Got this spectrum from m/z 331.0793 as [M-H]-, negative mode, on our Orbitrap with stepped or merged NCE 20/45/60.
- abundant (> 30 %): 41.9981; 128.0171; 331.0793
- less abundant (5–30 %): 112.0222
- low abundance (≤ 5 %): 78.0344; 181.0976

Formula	C13H20N2O4S2
Precursor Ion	C13H19N2O4S2-
Fragments	128.0171 C5H6NOS-, 112.0222 C5H6NS-, 41.9981 CNO-
Diagnostic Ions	41.9981 = cyanate
Smiles	O=S(=O)(NC(=O)CCC1CCOCC1)c1nc(C)c(C)s1
